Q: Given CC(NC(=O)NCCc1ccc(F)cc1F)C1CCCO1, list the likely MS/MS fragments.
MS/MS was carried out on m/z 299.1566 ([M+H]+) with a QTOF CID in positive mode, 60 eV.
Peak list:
75.024:15 79.055:23 81.071:26[C6H9+] 98.097:15[C6H12N+] 99.081:34[C6H11O+] 101.039:100[C8H5+] 121.045:56[C8H6F+] 141.051:42[C8H7F2+]
CCS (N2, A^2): 163.7
